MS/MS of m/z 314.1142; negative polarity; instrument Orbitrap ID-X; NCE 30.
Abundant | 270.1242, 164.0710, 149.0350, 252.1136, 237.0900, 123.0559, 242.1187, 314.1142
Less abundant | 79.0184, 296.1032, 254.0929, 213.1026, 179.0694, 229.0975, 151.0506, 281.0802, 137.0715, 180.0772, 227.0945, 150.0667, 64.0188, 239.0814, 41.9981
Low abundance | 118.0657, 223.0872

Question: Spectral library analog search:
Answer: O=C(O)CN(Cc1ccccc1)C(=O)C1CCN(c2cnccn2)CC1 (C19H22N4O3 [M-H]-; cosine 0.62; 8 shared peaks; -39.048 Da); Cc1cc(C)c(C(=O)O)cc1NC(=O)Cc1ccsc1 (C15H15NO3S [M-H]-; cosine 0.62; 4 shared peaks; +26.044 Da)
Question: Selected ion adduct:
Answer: [M-H]-
Question: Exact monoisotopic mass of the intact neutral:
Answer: 315.1219
Question: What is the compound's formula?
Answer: C16H17N3O4
Question: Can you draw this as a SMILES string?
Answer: Cc1n[nH]c(=O)c(C(=O)N(C)Cc2ccc(C(=O)O)cc2)c1C
